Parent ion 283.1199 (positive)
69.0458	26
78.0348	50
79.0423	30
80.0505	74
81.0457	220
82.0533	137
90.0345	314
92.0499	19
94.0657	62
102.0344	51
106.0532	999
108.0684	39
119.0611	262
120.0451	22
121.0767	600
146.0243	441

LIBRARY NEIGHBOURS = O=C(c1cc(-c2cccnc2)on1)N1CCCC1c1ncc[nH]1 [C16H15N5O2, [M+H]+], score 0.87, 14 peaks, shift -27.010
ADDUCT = [M+H]+
CANDIDATE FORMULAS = C14H19ClN2O2 (-3.1 ppm), C15H14N4O2 (+3.4 ppm), C12H20F2O3S (+8.9 ppm); 27 CHNOPSFCl formulas within 10 ppm
FORMULA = C15H14N4O2
GROUPS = amide; pyridine; pyrrolidine; furan; imidazole
SMILES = O=C(c1cc2ncccc2o1)N1CCCC1c1ncc[nH]1
INSTRUMENT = Bruker timsTOF Pro 2
COLLISION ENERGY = 60 eV
CCS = 167.5
